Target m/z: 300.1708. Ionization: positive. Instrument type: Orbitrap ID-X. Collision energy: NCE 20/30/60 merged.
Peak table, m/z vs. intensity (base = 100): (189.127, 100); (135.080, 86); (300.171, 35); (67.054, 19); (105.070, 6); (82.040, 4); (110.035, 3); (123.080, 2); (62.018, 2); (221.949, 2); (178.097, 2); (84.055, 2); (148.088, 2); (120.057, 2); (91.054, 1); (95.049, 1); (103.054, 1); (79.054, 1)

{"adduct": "[M+H]+", "formula": "C17H21N3O2", "smiles": "COc1cc(C2(C(=O)Nc3cn[nH]c3)CCCC2)ccc1C"}
